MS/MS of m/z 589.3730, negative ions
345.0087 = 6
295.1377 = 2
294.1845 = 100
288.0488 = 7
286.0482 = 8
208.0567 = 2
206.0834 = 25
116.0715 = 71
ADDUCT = [2M-H]-
FORMULA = C15H25N3O3
GROUPS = carboxylic acid, amide, pyrazole
SMILES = O=C(Cc1c(CC)nn(C)c1CC)N(CCC)CC(=O)O
INSTRUMENT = Bruker timsTOF Pro 2
COLLISION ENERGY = stepped 20/40/60 eV
CCS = 244.7
